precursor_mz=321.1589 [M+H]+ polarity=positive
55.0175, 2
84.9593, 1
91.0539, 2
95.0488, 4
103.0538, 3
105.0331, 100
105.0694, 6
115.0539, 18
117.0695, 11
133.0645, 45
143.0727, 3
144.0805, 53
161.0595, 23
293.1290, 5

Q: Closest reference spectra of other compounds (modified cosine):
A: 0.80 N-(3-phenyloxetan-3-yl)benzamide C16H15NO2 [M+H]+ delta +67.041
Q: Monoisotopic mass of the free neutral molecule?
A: 320.1525
Q: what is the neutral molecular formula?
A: C20H20N2O2
Q: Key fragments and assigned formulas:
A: 144.0805 C10H10N+, 133.0645 C9H9O+, 105.0331 C7H5O+
Q: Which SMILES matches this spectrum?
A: O=C(CCC(=O)c1ccccc1)NCCc1c[nH]c2ccccc12
Q: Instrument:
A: Orbitrap ID-X
Q: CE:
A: 60% (normalized)
